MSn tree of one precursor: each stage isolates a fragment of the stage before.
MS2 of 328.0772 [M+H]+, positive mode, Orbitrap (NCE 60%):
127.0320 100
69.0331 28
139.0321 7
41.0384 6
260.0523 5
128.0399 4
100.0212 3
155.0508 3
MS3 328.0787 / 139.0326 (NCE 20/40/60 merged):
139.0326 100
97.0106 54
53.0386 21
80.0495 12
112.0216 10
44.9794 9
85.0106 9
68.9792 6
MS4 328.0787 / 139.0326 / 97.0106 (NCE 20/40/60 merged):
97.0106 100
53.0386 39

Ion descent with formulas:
C13H18N3O3S2+, minus C7H11NO3S gives C6H7N2S+, minus CH2N2 gives C5H5S+
Formula: C13H17N3O3S2
Smiles: O=C(Nc1nc2c(s1)CN(S(=O)(=O)C1CC1)CC2)C1CC1
